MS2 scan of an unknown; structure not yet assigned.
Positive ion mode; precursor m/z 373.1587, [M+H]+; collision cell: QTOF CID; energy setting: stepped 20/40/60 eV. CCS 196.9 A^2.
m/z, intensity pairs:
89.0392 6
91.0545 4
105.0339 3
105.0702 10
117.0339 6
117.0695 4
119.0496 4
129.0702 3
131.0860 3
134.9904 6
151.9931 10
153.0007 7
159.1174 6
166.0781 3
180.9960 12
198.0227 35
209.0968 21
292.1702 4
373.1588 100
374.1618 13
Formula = C20H24N2O3S
Smiles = Cc1ccc(C2CC(C)N(C(=O)c3cc(C)ccc3S(N)(=O)=O)C2)cc1
